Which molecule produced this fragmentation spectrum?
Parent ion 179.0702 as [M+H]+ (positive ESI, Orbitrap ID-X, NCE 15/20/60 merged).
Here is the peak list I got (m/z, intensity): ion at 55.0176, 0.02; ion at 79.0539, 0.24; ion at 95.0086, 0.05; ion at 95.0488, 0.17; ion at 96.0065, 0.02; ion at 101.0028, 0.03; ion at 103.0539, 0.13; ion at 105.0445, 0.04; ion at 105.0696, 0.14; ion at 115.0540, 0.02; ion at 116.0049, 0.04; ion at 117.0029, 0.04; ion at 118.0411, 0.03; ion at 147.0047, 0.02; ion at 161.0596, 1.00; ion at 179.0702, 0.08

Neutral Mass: 178.0630
Precursor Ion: C10H11O3+
Fragments: 161.0596 C10H9O2+; 105.0696 C8H9+; 79.0539 C6H7+
Neutral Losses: H2O (water) to 161.0596
Formula: C10H10O3
Rdbe: 6
Groups: carboxylic acid; benzene ring
Smiles: Cc1cc2c(c(C(=O)O)c1)OCC2
